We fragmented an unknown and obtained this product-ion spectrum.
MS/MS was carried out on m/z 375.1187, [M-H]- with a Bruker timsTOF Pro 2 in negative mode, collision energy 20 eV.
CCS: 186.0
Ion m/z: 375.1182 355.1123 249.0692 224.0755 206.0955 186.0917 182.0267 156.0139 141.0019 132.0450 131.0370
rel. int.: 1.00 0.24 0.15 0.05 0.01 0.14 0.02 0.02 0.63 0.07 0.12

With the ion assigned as [M-H]-, the free molecule has mass 375.1187 + 1.0073 = 376.1260.
Exam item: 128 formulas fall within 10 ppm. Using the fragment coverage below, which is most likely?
C17H15F3N6O +0.1 ppm, 100%
C19H21FN2O3S +0.8 ppm, 100%
C11H17FN8O6 +1.2 ppm, 100%
C19H19ClF2N4 -1.7 ppm, 100%
C19H21FN2O3S and C17H15F3N6O explain the fragments about equally well. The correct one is C19H21FN2O3S (+0.8 ppm, RDBE 10).
Main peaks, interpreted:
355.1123 C19H19N2O3S-, loss of hydrogen fluoride (FH)
224.0755 C11H14NO2S-, loss of C8H6FNO
186.0917 C12H12NO-, loss of C7H8FNO2S
141.0019 C6H5O2S-, loss of C13H15FN2O
132.0450 C8H6NO-, loss of C11H14FNO2S
131.0370 C8H5NO-, loss of C11H15FNO2S
It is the C19H21FN2O3S compound drawn as O=C(NCc1ccccc1F)C1CCCN(S(=O)(=O)c2ccccc2)C1.
